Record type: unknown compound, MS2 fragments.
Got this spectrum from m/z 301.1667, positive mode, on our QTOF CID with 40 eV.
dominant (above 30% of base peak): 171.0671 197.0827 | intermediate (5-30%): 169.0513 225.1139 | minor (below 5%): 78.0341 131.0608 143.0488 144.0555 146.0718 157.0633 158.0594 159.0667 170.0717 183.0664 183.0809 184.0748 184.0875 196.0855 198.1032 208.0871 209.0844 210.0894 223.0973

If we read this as [M+H]+, the neutral should be 301.1667 - 1.0073 = 300.1594 Da.
10 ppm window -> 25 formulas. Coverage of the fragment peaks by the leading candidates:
C16H20N4O2 +2.7 ppm, 96%
C14H25N2O3P -2.9 ppm, 94%
C15H25ClN2O2 -3.4 ppm, 89%
C8H24N6O4S +4.8 ppm, 95%
C9H17FN10O +7.8 ppm, 92%
Tie-break: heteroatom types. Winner C16H20N4O2 (+2.7 ppm, RDBE 9); runner-up C8H24N6O4S needs more element kinds.
Interpretation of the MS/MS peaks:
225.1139 C13H13N4+, loss of C3H8O2
208.0871 C13H10N3+, loss of C3H11NO2
197.0827 C11H9N4+, loss of C5H12O2
171.0671 C9H7N4+, loss of C7H14O2
170.0717 C10H8N3+, loss of C6H13NO2
169.0513 C9H5N4+, loss of C7H16O2
78.0341 C5H4N+, loss of C11H17N3O2
Putative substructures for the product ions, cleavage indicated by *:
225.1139 *C1CCN(c2nc3ccccn3c2C#N)CC1
These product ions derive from N#Cc1c(N2CCC(OCCCO)CC2)nc2ccccn12, molecular formula C16H20N4O2.
